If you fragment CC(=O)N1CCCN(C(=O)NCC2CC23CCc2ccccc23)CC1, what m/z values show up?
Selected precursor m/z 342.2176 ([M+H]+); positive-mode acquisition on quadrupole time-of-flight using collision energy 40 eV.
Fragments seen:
30-100%: 100.0761 [C5H10NO+] 101.1077 [C5H13N2+] 127.0870 [C6H11N2O+] 143.1185 [C7H15N2O+]
5-30%: 84.0807 [C5H10N+] 126.0917 [C7H12NO+] 129.0706 [C10H9+] 157.1018 [C12H13+] 169.0980 [C8H13N2O2+]
0-5%: 72.0447 [C3H6NO+] 73.0762 [C3H9N2+] 99.0556 [C4H7N2O+] 99.0921 [C5H11N2+] 115.0551 [C9H7+] 200.1075 [C13H14NO+]
Collision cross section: 173.9
